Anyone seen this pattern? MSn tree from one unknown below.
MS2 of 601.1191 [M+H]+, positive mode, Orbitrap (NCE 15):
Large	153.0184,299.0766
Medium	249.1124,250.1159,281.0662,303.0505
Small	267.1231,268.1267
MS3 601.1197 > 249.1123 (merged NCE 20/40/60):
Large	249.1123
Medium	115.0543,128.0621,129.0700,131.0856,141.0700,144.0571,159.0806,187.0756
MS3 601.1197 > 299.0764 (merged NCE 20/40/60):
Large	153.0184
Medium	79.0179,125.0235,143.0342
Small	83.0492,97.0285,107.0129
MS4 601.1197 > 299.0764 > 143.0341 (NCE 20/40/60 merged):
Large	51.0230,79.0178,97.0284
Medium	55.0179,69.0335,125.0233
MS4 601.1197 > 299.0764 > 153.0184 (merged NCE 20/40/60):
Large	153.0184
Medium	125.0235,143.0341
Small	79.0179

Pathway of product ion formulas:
C28H25O15+ -(C15H10O7)-> C13H15O8+ -(C7H8O4)-> C6H7O4+
C28H25O15+ -(C15H10O7)-> C13H15O8+ -(C6H10O4)-> C7H5O4+
formula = C28H24O15
class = Flavonoids / Flavonoid glycosides
smiles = CC1OC(Oc2c(-c3ccc(O)c(O)c3)oc3cc(O)cc(O)c3c2=O)C(O)C(OC(=O)c2cc(O)c(O)c(O)c2)C1O
name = 3''-Galloylquercitrin
